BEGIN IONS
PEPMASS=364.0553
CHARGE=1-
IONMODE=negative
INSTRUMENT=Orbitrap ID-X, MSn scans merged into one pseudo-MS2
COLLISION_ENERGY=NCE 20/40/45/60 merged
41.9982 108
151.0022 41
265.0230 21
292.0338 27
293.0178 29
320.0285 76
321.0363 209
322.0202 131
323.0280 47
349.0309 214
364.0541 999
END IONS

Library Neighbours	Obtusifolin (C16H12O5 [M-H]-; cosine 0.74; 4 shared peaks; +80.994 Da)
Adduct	[M-H]-
Candidate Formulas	C9H10F3N9O2S (-1.2 ppm), C14H12F5N3OS (+1.2 ppm), C19H12FN3O2S (-2.3 ppm), C19H9F6N (-3.7 ppm); 73 CHNOPSFCl formulas within 5 ppm
Formula	C19H12FN3O2S
Precursor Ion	C19H11FN3O2S-
Diagnostic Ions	41.9982 = cyanate
Groups	benzene ring, thiophene, aryl fluoride
Smiles	CC1=NN=C(c2cc3c(F)cccc3s2)c2cc3oc(=O)[nH]c3cc2C1
Name	Afizagabar
